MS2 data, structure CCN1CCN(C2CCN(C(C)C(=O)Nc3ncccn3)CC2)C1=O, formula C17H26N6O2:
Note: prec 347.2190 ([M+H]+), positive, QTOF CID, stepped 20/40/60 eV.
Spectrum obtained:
[110.0974]=11 [113.0722]=7 [150.0672]=6 [153.1034]=19 [167.1190]=75 [181.1346]=14 [224.1767]=100 [347.2204]=95
Ion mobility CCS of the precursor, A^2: 183.3
